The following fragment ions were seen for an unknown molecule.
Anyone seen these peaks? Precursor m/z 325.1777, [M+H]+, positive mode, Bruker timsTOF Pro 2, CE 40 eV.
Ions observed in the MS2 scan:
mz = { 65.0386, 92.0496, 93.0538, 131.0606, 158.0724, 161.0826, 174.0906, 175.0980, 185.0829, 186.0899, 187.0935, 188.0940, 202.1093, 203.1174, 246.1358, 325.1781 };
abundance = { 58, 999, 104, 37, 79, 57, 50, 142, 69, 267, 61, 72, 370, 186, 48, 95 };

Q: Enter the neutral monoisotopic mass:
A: 324.1699
Q: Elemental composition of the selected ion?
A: C17H21N6O+
Q: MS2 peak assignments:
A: 202.1093 C10H12N5+; 188.0940 C9H10N5+; 175.0980 C9H11N4+; 158.0724 C9H8N3+; 92.0496 C6H6N+
Q: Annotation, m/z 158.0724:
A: C9H8N3+
Q: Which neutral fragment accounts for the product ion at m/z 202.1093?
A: C7H9NO
Q: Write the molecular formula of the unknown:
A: C17H20N6O
Q: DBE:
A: 11
Q: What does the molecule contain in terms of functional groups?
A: alcohol; aniline nitrogen; pyridine; pyrazole
Q: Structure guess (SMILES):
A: Cc1cc(C)n(-c2cncc(N(CCO)Cc3cccnc3)n2)n1
